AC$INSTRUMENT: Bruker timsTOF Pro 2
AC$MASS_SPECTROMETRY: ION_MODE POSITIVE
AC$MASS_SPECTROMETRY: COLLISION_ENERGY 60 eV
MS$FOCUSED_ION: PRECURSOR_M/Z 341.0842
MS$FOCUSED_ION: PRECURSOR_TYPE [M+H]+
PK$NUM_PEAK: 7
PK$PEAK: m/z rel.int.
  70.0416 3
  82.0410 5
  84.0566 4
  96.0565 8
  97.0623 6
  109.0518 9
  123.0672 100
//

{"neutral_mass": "340.0761", "precursor_ion": "C14H18ClN4O2S+", "fragments": "123.0672 C5H7N4+; 96.0565 C4H6N3+; 82.0410 C3H4N3+", "formula": "C14H17ClN4O2S", "rdbe": "8", "groups": "aniline nitrogen; sulfonamide; benzene ring; aryl chloride", "name": "4-(2-chloro-5-propylbenzenesulfonyl)-4H,5H,6H,7H-[1,2,4]triazolo[1,5-a]pyrimidine", "smiles": "S(=O)(=O)(c1cc(CCC)ccc1Cl)N1CCCn2ncnc21"}
